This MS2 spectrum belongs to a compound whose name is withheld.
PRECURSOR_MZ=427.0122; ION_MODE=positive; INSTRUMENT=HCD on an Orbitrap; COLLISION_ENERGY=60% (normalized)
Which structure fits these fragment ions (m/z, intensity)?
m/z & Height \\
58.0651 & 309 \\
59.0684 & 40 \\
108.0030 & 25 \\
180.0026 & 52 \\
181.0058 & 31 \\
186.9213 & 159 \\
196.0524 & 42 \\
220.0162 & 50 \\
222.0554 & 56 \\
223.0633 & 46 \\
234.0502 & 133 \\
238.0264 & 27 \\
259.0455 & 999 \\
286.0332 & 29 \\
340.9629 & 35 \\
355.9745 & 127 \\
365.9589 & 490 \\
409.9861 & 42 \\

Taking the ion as [M+H]+, the neutral mass is 427.0122 - 1.0073 = 426.0049 Da.
Elemental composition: C20H15BrN2O2S, +2.7 ppm, RDBE 14.
Here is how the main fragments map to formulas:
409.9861 C20H13BrNO2S+, loss of ammonia (H3N)
365.9589 C18H9BrNOS+, loss of C2H7NO
355.9745 C17H11BrNOS+, loss of C3H5NO
340.9629 C17H10BrOS+, loss of C3H6N2O
234.0502 C16H10S+, loss of C4H6BrN2O2
223.0633 C14H9NO2+, loss of C6H7BrNS
222.0554 C14H8NO2+, loss of C6H8BrNS
186.9213 C6H4BrS+, loss of C14H12N2O2
Q: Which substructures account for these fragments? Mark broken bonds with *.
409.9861 *CCN1C(=O)c2cccc3c(Sc4ccc(Br)cc4)ccc(c23)C1=O
223.0633 *CCN1C(=O)c2cccc3c(*)ccc(c23)C1=O
222.0554 *CCN1C(=O)c2cccc3c(*)ccc(c23)C1=O
186.9213 *Sc1ccc(Br)cc1
The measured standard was MCL-1/BCL-2-IN-2 (C20H15BrN2O2S), SMILES c1(Sc2ccc(Br)cc2)ccc2c3c(cccc13)C(=O)N(CCN)C2=O.
